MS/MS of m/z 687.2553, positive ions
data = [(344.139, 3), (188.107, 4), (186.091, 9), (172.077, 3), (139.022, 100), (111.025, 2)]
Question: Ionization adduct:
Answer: [2M+H]+
Question: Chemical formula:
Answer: C19H21NO3S
Question: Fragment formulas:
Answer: 188.107 C12H14NO+, 186.091 C12H12NO+, 139.022 C7H7OS+
Question: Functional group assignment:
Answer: carboxylic acid; amide; benzene ring; thiophene
Question: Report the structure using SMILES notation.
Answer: Cc1cc(C(=O)N2CC(CCC(=O)O)Cc3ccccc32)c(C)s1
Question: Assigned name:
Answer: 3-[1-(2,5-dimethylthiophene-3-carbonyl)-1,2,3,4-tetrahydroquinolin-3-yl]propanoic acid
Question: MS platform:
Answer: Bruker timsTOF Pro 2
Question: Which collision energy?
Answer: 60 eV
Question: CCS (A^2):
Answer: 236.3
